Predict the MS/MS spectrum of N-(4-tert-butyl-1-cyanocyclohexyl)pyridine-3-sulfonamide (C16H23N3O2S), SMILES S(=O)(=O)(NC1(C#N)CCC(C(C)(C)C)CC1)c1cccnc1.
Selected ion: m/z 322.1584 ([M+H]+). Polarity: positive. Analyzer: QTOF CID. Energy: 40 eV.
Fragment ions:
78.034 (10, C5H4N+), 79.042 (16, C5H5N+), 81.070 (11, C6H9+), 95.086 (10, C7H11+), 137.133 (10, C10H17+), 159.023 (100), 231.187 (8), 295.149 (56, C15H23N2O2S+)
Collision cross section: 182.6
